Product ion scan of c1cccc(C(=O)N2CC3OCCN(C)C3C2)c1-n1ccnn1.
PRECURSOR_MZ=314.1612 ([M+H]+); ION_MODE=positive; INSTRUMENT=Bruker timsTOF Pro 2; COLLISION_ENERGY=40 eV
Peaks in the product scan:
mz,intensity,formula
82.066,20,C5H8N+
86.061,5,C4H8NO+
89.039,6,C7H5+
97.076,7,C5H9N2+
112.076,32,C6H10NO+
116.050,100,C8H6N+
118.065,8,C8H8N+
125.071,7,C6H9N2O+
126.092,12,C7H12NO+
130.066,9,C9H8N+
143.061,9,
144.045,70,C9H6NO+
146.061,36,C9H8NO+
161.072,6,
185.071,19,
211.087,6,C13H11N2O+
Collision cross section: 163.7
